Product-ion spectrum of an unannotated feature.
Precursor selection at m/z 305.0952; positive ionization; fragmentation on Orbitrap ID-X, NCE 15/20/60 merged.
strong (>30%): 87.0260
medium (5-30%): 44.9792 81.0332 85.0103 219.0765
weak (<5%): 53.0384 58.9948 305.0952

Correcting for [M+H]+, the parent compound comes out at 305.0952 - 1.0073 = 304.0879 Da.
formula_candidates=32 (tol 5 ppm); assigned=C15H16N2O3S; error=-0.8 ppm; rdbe=9
Fragment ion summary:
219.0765 C11H11N2O3+, loss of C4H6S
87.0260 C4H7S+, loss of C11H10N2O3
85.0103 C4H5S+, loss of C11H12N2O3
81.0332 C5H5O+, loss of C10H12N2O2S
53.0384 C4H5+, loss of C11H12N2O3S
44.9792 CHS+, loss of C14H16N2O3
Fragment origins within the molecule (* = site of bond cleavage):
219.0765 *Oc1cc(C(=O)NCc2ccco2)ccn1
87.0260 *C1CCSC1
85.0103 *C1CCSC1
81.0332 *Cc1ccco1
So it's O=C(NCc1ccco1)c1ccnc(OC2CCSC2)c1, which fits C15H16N2O3S.
